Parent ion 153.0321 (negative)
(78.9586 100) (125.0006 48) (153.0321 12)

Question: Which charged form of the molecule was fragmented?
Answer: [M-H]-
Question: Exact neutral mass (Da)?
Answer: 154.0395
Question: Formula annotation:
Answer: C4H11O4P
Question: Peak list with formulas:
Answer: 125.0006 C2H6O4P-; 78.9586 O3P-
Question: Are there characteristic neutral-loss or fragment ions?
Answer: 78.9586 = metaphosphate
Question: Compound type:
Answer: Phosphate esters
Question: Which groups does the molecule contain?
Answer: phosphate
Question: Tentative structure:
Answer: CCOP(=O)(O)OCC
Question: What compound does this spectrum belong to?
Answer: diethyl hydrogen phosphate
Question: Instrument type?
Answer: Orbitrap ID-X
Question: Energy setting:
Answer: stepped or merged NCE 20/30/60
